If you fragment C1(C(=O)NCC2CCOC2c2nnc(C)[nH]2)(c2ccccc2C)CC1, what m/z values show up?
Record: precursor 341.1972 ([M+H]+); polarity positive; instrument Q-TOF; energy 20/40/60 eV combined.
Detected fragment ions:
91.054 36 C7H7+
115.055 5 C9H7+
116.062 10 C9H8+
129.070 8 C10H9+
131.086 74 C10H11+
136.088 16 C7H10N3+
148.087 2 C8H10N3+
154.098 26 C7H12N3O+
159.081 6 C11H11O+
166.098 14 C8H12N3O+
341.198 100 C19H25N4O2+
Collision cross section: 184.2
